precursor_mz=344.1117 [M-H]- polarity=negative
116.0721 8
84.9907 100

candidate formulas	C16H18F3NO4 (+0.5 ppm), C11H21F2N3O5S (+5.7 ppm), C14H26ClF2NS2 (+7.7 ppm), C17H17ClFN5 (+9.6 ppm); 69 CHNOPSFCl formulas within 10 ppm
formula	C16H18F3NO4
rdbe	7
smiles	CCN(CCC(=O)O)C(=O)C1CC1c1ccccc1OC(F)(F)F
instrument	Bruker timsTOF Pro 2
collision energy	40 eV
ccs	186.5
